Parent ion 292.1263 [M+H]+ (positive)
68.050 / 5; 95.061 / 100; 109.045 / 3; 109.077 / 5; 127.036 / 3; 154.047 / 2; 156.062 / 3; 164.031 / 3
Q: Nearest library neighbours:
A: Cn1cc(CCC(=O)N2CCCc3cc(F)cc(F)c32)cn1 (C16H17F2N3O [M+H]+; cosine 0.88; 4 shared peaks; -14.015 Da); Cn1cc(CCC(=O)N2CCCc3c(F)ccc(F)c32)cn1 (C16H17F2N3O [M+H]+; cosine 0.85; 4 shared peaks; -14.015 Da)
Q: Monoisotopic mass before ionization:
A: 291.1183
Q: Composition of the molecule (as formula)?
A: C15H15F2N3O
Q: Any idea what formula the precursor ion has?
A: C15H16F2N3O+
Q: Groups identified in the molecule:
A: amide; benzene ring; pyrazole; aryl fluoride
Q: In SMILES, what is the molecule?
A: Cn1cc(CCC(=O)N2CCc3c(F)ccc(F)c32)cn1
Q: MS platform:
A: Bruker timsTOF Pro 2
Q: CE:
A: 60 eV
Q: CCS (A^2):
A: 170.1
